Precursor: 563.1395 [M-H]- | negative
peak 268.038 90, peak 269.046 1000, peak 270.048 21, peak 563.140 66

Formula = C26H28O14
Class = Flavonoids / Flavonoid glycosides
Np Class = Shikimates and Phenylpropanoids / Flavonoids
Smiles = O=c1cc(-c2ccc(O)cc2)oc2cc(OC3OC(CO)C(O)C(O)C3OC3OCC(O)(CO)C3O)cc(O)c12
Name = apiin
Reported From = Petroselinum crispum, Linum salsoloides, Limonium axillare and 2 more
Instrument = Orbitrap ID-X
Collision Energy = merged NCE 20/45/60
